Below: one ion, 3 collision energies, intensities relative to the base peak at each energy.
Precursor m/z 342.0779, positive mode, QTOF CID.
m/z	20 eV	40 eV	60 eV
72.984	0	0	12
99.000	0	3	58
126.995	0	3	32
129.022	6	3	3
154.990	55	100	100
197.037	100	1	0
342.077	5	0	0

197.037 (C10H10ClO2+) is most intense at low collision energy but is overtaken by 154.990 (C7H4ClO2+) at high collision energy.
{"adduct": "[M+H]+", "fragments": "197.037 C10H10ClO2+; 154.990 C7H4ClO2+; 126.995 C6H4ClO+; 99.000 C5H4Cl+", "formula": "C15H17Cl2N3O2", "smiles": "N(Cc1nn(C)cc1Cl)C(=O)c1ccc(OC(C)C)cc1Cl"}
